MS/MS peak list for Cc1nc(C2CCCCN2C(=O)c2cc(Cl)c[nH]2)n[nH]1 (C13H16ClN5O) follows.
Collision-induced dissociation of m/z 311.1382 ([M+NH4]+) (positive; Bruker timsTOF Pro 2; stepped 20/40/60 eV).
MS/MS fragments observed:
> 110.0610 25 (C6H8NO+)
> 111.0563 4
> 115.0542 3
> 127.0547 4
> 128.0628 10
> 129.0710 15
> 143.0860 5
> 157.0656 9
> 186.0920 17
> 254.1184 3 (C11H17ClN5+)
> 311.1393 100
